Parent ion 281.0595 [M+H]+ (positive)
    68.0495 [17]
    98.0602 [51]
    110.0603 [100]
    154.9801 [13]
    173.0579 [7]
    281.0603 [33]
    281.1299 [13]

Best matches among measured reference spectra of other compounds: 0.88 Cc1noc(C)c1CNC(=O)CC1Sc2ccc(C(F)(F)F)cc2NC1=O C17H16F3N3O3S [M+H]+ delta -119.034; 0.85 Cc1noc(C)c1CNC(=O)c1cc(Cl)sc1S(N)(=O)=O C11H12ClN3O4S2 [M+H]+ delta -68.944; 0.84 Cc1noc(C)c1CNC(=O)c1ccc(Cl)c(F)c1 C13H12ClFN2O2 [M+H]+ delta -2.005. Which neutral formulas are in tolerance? C12H12N2O4S (+1.6 ppm), C7H15F3N2O2S2 (-1.7 ppm), C14H14Cl2N2 (-4.2 ppm), C8H16F3O3PS (+4.4 ppm); 29 CHNOPSFCl formulas within 5 ppm. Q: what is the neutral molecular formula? C12H12N2O4S. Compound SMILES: Cc1noc(C)c1CNC(=O)c1ccc(C(=O)O)s1. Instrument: Orbitrap ID-X. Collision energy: NCE 20.
